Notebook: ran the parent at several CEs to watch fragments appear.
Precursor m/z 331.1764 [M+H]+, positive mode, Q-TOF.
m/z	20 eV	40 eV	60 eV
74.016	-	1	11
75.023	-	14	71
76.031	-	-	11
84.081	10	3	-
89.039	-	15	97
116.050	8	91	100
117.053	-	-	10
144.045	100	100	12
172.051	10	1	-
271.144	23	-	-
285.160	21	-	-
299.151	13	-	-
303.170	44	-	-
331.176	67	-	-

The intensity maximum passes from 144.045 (C9H6NO+) at low energy to 116.050 (C8H6N+) at high energy.
Top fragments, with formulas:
299.151 C16H19N4O2+, 144.045 C9H6NO+, 116.050 C8H6N+, 89.039 C7H5+, 76.031 C6H4+, 75.023 C6H3+, 74.016 C6H2+
Anyone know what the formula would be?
C17H22N4O3
Top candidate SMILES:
COCC1CN(C(=O)c2cccc(-n3ccnn3)c2)CC(C)(C)O1
